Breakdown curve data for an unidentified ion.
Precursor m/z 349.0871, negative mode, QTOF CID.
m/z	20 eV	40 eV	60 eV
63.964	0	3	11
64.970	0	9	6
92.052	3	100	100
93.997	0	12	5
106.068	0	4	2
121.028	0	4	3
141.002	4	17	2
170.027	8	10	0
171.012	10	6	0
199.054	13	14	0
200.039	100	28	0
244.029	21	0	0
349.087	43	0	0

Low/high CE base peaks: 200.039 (C8H10NO3S-) / 92.052 (C6H6N-).
Which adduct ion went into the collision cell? [M-H]-. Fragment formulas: 244.029 C9H10NO5S-; 200.039 C8H10NO3S-; 199.054 C8H11N2O2S-; 170.027 C7H8NO2S-; 141.002 C6H5O2S-; 93.997 CH4NO2S-; 92.052 C6H6N-; 63.964 O2S-. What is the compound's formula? C16H18N2O5S. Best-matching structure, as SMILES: COc1ccc(C(=O)O)cc1S(=O)(=O)N(C)CCc1cccnc1. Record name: 4-methoxy-3-{methyl[2-(pyridin-3-yl)ethyl]sulfamoyl}benzoic acid.
